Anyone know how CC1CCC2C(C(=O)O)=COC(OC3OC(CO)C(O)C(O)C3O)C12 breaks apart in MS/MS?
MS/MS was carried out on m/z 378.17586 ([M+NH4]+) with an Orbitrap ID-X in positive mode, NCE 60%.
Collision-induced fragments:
                mz  RelativeIntensity                Ion
========================================================
          55.05407                 20              C4H7+
          67.05379                 26              C5H7+
          79.05388                 42              C6H7+
          81.06954                 49              C6H9+
          91.05375                 27              C7H7+
          93.06947                 81              C7H9+
          95.04865                 28             C6H7O+
          95.08526                 27             C7H11+
         107.08534                 26             C8H11+
         117.06967                 32              C9H9+
         125.02300                 28            C6H5O3+
         135.08022                100            C9H11O+
         137.09627                 20            C9H13O+
         163.07504                 48          C10H11O2+
